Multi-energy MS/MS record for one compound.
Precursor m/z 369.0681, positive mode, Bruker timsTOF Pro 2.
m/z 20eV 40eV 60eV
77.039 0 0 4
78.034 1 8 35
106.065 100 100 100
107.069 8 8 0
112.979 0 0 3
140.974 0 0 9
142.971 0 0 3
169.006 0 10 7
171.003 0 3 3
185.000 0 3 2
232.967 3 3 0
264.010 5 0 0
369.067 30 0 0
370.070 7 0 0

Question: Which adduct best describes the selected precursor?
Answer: [M+H]+
Question: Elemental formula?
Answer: C16H17ClN2O4S
Question: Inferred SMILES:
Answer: CC(c1ccccn1)N(C)S(=O)(=O)c1cc2c(cc1Cl)OCCO2
Question: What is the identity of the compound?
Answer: 7-chloro-N-methyl-N-[1-(pyridin-2-yl)ethyl]-2,3-dihydro-1,4-benzodioxine-6-sulfonamide
